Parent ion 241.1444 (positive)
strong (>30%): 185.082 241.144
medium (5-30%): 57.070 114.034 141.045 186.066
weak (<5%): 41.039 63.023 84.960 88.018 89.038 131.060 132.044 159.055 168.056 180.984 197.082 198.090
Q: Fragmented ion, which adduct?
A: [M+H]+
Q: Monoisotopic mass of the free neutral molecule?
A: 240.1375
Q: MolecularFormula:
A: C14H16N4
Q: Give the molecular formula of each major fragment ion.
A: 185.082 C10H9N4+, 57.070 C4H9+
Q: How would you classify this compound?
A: Organoheterocyclic compounds > Quinolines and derivatives > Imidazoquinolines
Q: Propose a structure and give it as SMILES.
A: CC(C)Cn1cnc2c(N)nc3ccccc3c21
Q: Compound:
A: Imiquimod
Q: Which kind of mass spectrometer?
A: Orbitrap ID-X, MSn scans merged into one pseudo-MS2
Q: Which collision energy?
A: NCE 20/40/45/60 merged
